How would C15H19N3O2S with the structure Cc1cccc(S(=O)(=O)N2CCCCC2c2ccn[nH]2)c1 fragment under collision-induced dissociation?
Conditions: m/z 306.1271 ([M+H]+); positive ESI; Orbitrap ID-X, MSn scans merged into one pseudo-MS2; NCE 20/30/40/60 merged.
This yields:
53.0386 4 [C4H5+]; 55.0542 4 [C4H7+]; 65.0385 6 [C5H5+]; 67.0541 5 [C5H7+]; 80.0493 6 [C5H6N+]; 81.0446 32 [C4H5N2+]; 91.0540 20 [C7H7+]; 107.0602 5 [C6H7N2+];
108.0807 4 [C7H10N+]; 109.0646 12; 119.0602 7 [C7H7N2+]; 123.0916 4 [C7H11N2+]; 135.0917 100 [C8H11N2+]; 155.0161 6 [C7H7O2S+]; 224.0741 4 [C11H14NO2S+]; 306.1272 39 [C15H20N3O2S+]
